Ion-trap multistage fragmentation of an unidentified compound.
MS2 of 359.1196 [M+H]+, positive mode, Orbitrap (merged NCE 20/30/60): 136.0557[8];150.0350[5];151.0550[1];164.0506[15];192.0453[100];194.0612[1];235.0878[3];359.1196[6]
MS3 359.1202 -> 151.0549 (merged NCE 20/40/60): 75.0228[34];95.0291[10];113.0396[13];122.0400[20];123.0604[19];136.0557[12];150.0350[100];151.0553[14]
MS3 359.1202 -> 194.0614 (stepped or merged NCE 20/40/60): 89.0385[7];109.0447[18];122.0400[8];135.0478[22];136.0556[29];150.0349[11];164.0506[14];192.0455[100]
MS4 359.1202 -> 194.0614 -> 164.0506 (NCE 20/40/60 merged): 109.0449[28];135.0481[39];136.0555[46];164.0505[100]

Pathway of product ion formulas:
C19H17F2N2O3+ -(C10H9FN2O2)-> C9H8FO+
C19H17F2N2O3+ -(C9H8FNO)-> C10H9FNO2+ -(CH2O)-> C9H7FNO+
- Give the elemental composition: C19H16F2N2O3
- Proposed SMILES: O=C1CCc2cc(C(=O)N3CCOc4cccc(F)c4C3)c(F)cc2N1
